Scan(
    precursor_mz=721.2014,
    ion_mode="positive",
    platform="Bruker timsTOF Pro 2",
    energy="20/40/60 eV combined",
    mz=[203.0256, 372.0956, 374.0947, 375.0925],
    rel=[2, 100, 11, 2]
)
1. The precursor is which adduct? [2M+Na]+
2. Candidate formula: C17H17F2N3OS
